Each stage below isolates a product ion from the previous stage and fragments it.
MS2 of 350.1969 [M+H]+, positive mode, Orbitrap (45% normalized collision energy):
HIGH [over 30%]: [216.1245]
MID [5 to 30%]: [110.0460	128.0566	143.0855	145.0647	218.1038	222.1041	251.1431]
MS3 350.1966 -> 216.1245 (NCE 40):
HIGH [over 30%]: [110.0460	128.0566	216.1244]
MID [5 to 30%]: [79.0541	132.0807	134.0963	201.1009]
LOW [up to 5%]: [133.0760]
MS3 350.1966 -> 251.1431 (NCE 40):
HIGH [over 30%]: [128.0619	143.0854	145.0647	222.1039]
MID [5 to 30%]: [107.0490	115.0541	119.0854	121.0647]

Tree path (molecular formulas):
C20H24N5O+ -(C9H10O)-> C11H14N5+
C20H24N5O+ -(C2H5N5)-> C18H19O+
1. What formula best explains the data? C20H23N5O
2. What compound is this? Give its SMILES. CCc1ccc(C2CC(c3ccccc3OC)n3nc(N)nc3N2)cc1
